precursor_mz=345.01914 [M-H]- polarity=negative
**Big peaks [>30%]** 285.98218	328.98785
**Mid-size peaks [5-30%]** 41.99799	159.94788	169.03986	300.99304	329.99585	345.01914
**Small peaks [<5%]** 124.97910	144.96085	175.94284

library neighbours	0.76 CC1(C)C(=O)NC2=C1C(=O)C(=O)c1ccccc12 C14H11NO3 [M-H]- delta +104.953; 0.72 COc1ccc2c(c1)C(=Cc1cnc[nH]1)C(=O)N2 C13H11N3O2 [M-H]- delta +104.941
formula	C17H12Cl2N2O2
smiles	COc1c(Cl)cc(C(=O)Nc2cccc3ncccc23)cc1Cl
instrument	Orbitrap ID-X
collision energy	NCE 45
